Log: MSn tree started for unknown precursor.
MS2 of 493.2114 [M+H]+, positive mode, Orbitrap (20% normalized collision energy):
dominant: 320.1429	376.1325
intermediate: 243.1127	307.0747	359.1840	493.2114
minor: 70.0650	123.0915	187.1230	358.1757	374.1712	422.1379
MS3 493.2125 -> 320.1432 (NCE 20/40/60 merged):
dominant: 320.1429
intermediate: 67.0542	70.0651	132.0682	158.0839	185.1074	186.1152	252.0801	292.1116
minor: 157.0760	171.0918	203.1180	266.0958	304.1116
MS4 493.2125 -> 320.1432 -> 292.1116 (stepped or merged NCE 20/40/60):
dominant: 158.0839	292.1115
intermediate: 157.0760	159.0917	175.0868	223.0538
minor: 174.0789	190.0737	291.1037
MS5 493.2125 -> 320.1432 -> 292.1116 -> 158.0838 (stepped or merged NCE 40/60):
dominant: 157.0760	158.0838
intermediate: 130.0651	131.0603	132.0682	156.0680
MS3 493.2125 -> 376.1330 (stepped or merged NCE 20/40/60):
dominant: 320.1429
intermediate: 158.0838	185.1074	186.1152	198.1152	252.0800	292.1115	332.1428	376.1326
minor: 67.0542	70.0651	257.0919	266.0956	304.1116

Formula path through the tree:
C23H33N4O6S+ -(C7H11NO4)-> C16H22N3O2S+ -(C2H4)-> C14H18N3O2S+
C23H33N4O6S+ -(C5H11NO2)-> C18H22N3O4S+
Question: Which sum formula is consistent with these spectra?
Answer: C23H32N4O6S
Question: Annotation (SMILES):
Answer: c1(S(=O)(=O)N2CCCC2)ccc2c(c1)N(CC(=O)NCC1COCCO1)C(=O)C1CCCCN21
